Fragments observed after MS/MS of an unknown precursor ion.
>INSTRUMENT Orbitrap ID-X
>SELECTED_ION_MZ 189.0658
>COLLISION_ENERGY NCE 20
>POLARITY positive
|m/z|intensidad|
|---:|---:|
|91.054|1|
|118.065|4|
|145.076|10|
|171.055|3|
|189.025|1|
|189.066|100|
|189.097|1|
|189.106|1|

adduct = [M+H]+
neutral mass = 188.0586
precursor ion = C10H9N2O2+
fragments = 171.055 C10H7N2O+; 145.076 C9H9N2+
neutral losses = H2O (water) to 171.055, CO2 (carbon dioxide) to 145.076
formula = C10H8N2O2
rdbe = 8
groups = carboxylic acid; benzene ring; pyrazole
smiles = OC(=O)c1cccc(-n2cccn2)c1
name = 3-(1H-pyrazol-1-yl)benzoic acid
